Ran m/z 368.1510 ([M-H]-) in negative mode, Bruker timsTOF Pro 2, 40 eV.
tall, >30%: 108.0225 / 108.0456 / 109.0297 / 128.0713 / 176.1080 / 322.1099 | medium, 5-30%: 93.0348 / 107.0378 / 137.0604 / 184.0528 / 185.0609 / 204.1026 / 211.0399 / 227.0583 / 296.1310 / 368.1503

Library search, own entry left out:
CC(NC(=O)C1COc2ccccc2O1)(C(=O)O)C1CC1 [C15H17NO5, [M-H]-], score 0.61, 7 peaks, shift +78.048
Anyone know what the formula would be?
C21H23NO5
Can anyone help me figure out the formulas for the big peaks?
322.1099 C19H16NO4-; 176.1080 C11H14NO-; 109.0297 C6H5O2-
Please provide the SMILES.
CCOc1ccccc1Oc1ccccc1C(=O)N1CCC(C(=O)O)CC1
